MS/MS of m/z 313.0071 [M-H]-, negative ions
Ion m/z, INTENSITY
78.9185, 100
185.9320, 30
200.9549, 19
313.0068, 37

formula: C13H15BrO4
fragments: 200.9549 C7H6BrO2-, 185.9320 C6H3BrO2-, 78.9185 Br-
rdbe: 6
smiles: COc1cc(C(=O)O)cc(Br)c1OC1CCCC1
instrument: Orbitrap ID-X, MSn scans merged into one pseudo-MS2
collision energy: merged NCE 20/30/40/60
